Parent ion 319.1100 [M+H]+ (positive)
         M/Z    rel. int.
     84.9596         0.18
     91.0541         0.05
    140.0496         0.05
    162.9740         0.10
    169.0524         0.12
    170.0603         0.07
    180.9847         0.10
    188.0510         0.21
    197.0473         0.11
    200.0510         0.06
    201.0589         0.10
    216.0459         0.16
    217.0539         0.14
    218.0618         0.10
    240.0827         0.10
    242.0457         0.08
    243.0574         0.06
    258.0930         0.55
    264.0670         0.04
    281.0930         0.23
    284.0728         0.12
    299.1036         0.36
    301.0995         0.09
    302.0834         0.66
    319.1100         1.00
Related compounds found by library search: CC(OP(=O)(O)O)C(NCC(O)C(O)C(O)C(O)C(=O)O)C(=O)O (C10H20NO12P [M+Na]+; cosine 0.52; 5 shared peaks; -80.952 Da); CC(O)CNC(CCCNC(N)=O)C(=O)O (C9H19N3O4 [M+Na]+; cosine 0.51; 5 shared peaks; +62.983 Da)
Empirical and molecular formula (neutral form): C16H15FN2O4
Give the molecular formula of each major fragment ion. 302.0834 C16H13FNO4+, 299.1036 C16H15N2O4+, 258.0930 C15H13FNO2+, 216.0459 C12H7FNO2+, 188.0510 C11H7FNO+
Rings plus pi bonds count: 10
Which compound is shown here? Pazufloxacin
Inferred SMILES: CC1COc2c(C3(N)CC3)c(F)cc3c(=O)c(C(=O)O)cn1c23
MS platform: Orbitrap ID-X
CE: stepped or merged NCE 20/30/45/60
